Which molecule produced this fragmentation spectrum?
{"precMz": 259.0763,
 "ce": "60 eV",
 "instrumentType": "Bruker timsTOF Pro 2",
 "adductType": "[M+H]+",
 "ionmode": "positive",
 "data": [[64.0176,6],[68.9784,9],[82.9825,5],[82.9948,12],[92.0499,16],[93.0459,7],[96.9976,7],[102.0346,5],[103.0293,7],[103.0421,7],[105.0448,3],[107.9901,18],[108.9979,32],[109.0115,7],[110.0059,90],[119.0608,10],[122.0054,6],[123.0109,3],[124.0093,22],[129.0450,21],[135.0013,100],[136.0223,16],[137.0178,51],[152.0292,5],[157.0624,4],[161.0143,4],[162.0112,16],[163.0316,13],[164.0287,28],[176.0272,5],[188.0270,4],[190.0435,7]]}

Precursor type [M+H]+; M(neutral) = 259.0763 - 1.0073 = 258.0690 Da.
32 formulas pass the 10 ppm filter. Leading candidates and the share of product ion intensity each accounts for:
C11H10N6S +1.0 ppm, 99%
C8H11FN6OS -3.4 ppm, 99%
C10H15ClN4S -6.1 ppm, 88%
C10H14N2O4S +6.2 ppm, 95%
Tied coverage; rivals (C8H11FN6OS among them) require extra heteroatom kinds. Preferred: C11H10N6S, +1.0 ppm, RDBE 10.
How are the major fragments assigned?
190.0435 C9H8N3S+, loss of C2H3N3
176.0272 C8H6N3S+, loss of C3H5N3
164.0287 C7H6N3S+, loss of C4H5N3
163.0316 C8H7N2S+, loss of C3H4N4
162.0112 C7H4N3S+, loss of C4H7N3
152.0292 C6H6N3S+, loss of C5H5N3
137.0178 C6H5N2S+, loss of C5H6N4
135.0013 C6H3N2S+, loss of C5H8N4
93.0459 C5H5N2+, loss of C6H6N4S
Which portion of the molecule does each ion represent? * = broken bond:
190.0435 *C1CN(c2ncnc3sccc23)C1
176.0272 *CN(C*)c1ncnc2sccc12
152.0292 *N(*)c1ncnc2sccc12
137.0178 *c1ncnc2sccc12
Pretty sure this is c12ncnc(N3CC(n4cncn4)C3)c1ccs2 - formula checks out as C11H10N6S.
